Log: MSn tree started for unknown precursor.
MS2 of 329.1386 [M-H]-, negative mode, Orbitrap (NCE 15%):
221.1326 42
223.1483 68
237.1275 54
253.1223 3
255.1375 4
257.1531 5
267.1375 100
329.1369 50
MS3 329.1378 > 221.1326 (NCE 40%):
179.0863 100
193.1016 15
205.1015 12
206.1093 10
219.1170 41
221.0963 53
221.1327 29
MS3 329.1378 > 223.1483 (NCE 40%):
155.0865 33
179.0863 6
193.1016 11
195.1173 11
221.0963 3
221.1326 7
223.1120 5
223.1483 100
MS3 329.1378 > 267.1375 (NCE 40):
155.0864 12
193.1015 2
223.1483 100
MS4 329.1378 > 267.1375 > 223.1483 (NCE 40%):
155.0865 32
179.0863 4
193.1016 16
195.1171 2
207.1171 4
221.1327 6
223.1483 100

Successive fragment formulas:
C19H21O5- -(C2H4O5)-> C17H17-
C19H21O5- -(C2H2O5)-> C17H19-
C19H21O5- -(CH2O3)-> C18H19O2- -(CO2)-> C17H19-
- From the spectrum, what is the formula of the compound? C19H22O5
- Into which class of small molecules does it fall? Lipids and lipid-like molecules > Prenol lipids > Terpene lactones
- Connectivity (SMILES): C=C1CC23CC1CCC2C1=CC2OC(=O)C(C)(C2O)C1C3C(=O)O
- Name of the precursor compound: 13-Deoxy-Isogibberellic acid
- It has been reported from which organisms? Spinacia oleracea
